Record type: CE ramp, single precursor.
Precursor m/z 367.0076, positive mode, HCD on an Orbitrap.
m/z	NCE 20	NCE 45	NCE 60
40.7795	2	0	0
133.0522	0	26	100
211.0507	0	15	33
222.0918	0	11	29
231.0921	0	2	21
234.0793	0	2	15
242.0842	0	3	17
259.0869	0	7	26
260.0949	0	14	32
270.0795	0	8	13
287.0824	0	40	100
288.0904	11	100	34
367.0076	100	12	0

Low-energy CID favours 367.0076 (C18H12BrN2O2+), whereas high-energy CID favours 287.0824 (C18H11N2O2+).
ADDUCT: [M+H]+
FRAGMENTS: 288.0904 C18H12N2O2+, 287.0824 C18H11N2O2+, 270.0795 C18H10N2O+, 260.0949 C17H12N2O+, 259.0869 C17H11N2O+, 242.0842 C17H10N2+, 211.0507 C12H7N2O2+
FORMULA: C18H11BrN2O2
SMILES: [nH]1c(-c2cc(Br)ccc2O)cc(-c2ccccc2)c(C#N)c1=O
NAME: TCS PIM-1 1
